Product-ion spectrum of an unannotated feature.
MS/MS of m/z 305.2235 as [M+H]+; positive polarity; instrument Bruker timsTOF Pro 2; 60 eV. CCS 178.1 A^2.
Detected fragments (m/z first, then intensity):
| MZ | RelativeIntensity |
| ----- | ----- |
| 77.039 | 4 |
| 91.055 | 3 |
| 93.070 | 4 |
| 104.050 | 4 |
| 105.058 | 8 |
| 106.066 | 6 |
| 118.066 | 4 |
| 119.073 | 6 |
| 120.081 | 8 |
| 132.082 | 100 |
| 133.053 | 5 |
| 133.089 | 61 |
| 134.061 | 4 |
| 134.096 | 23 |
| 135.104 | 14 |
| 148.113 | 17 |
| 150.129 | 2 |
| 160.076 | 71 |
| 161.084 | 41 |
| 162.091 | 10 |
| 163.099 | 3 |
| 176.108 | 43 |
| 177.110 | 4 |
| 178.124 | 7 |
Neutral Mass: 304.2151
Precursor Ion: C18H29N2O2+
Fragments: 176.108 C11H14NO+; 161.084 C10H11NO+; 160.076 C10H10NO+; 148.113 C10H14N+; 135.104 C9H13N+; 133.089 C9H11N+; 132.082 C9H10N+; 120.081 C8H10N+
Formula: C18H28N2O2
Rdbe: 6
Groups: amide; alcohol; pyridine
Smiles: CCc1nc(C(C)C)ccc1C(=O)N1CCCC(C)(O)CC1
Name: 1-[2-ethyl-6-(propan-2-yl)pyridine-3-carbonyl]-4-methylazepan-4-ol
